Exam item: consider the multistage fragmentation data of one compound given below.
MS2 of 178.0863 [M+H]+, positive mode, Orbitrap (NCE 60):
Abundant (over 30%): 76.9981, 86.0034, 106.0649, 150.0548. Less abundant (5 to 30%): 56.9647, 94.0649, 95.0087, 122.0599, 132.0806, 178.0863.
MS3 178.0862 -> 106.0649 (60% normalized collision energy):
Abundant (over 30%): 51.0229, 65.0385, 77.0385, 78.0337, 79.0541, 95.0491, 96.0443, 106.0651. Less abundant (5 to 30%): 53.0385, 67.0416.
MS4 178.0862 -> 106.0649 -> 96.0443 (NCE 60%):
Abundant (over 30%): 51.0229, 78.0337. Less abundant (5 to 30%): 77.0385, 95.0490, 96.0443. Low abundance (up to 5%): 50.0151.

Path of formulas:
C10H12NO2+ -(C3H4O2)-> C7H8N+
What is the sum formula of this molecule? C10H11NO2
Which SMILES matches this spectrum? O=C(O)c1ccnc2c1CCCC2
